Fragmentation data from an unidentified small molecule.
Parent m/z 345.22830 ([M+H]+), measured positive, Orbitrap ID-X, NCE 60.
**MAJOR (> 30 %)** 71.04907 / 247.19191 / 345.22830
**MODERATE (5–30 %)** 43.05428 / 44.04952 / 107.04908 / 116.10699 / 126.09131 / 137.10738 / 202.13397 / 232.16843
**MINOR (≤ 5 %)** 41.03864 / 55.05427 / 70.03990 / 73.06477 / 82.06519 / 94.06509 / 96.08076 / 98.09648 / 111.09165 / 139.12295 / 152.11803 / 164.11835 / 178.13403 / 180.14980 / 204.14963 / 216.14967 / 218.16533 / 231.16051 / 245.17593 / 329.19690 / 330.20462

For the [M+H]+ case the neutral comes to 345.22830 - 1.0073 = 344.2210 Da.
Entry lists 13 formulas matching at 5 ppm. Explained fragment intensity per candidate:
C9H26F2N10O2 +0.6 ppm, 78%
C19H28N4O2 -0.6 ppm, 100%
C10H30FN8O2P -0.9 ppm, 84%
C12H25FN10O +3.9 ppm, 95%
C16H29FN4O3 -3.9 ppm, 56%
Fragment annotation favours C19H28N4O2, with a -0.6 ppm error and RDBE of 8.
Fragments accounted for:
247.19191 C14H23N4+, loss of C5H6O2
202.13397 C12H16N3+, loss of C7H13NO2
137.10738 C8H13N2+, loss of C11H16N2O2
126.09131 C7H12NO+, loss of C12H17N3O
116.10699 C6H14NO+, loss of C13H15N3O
107.04908 C7H7O+, loss of C12H22N4O
71.04907 C4H7O+, loss of C15H22N4O
Fragment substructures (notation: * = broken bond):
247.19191 *N1CC2CN(c3ccc(C(C)(C)C)nn3)CC2C1
202.13397 *C1CN(c2ccc(C(C)(C)C)nn2)CC1*
137.10738 *c1ccc(C(C)(C)C)nn1
71.04907 *C1CCCO1
What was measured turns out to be CC(C)(C)c1ccc(N2CC3CN(C(=O)C4CCCO4)CC3C2)nn1, i.e. C19H28N4O2.
